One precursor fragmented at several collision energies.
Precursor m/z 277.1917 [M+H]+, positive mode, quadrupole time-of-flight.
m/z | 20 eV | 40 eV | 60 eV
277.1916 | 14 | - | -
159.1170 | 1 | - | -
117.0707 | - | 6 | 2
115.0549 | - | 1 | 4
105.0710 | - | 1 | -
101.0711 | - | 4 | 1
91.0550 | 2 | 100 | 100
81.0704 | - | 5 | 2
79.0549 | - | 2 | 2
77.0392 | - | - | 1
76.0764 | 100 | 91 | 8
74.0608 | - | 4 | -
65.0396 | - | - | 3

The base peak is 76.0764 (C3H10NO+) when the collision energy is low and 91.0550 (C7H7+) when it is high.
FRAGMENTS	91.0550 C7H7+; 76.0764 C3H10NO+
FORMULA	C16H24N2O2
SMILES	CN(CCO)C(=O)NC1CCC(Cc2ccccc2)C1
